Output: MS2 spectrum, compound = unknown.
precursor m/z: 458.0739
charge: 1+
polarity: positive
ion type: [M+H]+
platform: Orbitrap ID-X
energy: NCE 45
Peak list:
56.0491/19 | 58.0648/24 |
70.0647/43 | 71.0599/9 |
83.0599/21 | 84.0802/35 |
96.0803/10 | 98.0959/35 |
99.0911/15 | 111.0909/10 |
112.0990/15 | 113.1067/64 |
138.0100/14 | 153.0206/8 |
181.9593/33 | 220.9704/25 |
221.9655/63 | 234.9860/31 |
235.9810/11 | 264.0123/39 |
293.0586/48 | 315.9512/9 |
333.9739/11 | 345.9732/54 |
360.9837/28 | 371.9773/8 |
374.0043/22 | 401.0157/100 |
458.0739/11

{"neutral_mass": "457.0669", "formula": "C21H21BrClN5", "smiles": "CC1CN(c2nc(-c3ccc(Cl)cc3)nnc2-c2ccc(Br)cc2)CC(C)N1", "name": "6-(4-bromophenyl)-3-(4-chlorophenyl)-5-(3,5-dimethyl-1-piperazinyl)-1,2,4-triazine"}
